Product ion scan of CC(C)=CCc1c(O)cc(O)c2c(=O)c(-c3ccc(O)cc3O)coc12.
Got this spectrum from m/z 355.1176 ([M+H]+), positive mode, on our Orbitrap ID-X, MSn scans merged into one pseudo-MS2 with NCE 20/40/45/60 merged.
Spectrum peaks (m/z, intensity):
(55.018, 16); (79.018, 10); (161.023, 12); (165.018, 15); (227.034, 13); (229.050, 17);
(299.055, 100); (355.117, 86)
